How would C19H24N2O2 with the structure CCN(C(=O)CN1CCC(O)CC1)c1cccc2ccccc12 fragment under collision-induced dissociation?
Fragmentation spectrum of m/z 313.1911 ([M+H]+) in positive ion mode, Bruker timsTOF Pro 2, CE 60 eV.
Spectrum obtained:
ProductMz;Rel. Int.;assignment
70.0652;88;C4H8N+
71.0491;139;C4H7O+
84.0809;55;C5H10N+
96.0813;248;C6H10N+
114.0916;999;C6H12NO+
115.0551;25;
129.0705;28;C10H9+
141.0705;58;C11H9+
143.0727;26;C10H9N+
156.0804;24;C11H10N+
184.1139;22;C13H14N+
CCS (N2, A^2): 178.6
